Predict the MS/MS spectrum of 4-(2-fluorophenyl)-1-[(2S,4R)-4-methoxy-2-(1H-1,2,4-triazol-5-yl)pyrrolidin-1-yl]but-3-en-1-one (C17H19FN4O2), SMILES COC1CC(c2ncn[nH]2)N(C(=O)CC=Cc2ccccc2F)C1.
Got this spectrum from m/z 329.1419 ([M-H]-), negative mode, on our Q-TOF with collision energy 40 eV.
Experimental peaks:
68.025 2
93.021 4
108.057 3
133.052 7
135.067 35
167.094 100
CCS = 180.7
